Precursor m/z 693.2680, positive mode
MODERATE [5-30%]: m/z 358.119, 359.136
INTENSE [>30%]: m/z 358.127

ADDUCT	[2M+Na]+
FORMULA	C18H17N5O2
PRECURSOR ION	C36H34N10NaO4+
FRAGMENTS	358.127 C18H17N5NaO2+
INSTRUMENT	Bruker timsTOF Pro 2
COLLISION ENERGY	40 eV
CCS	266.7
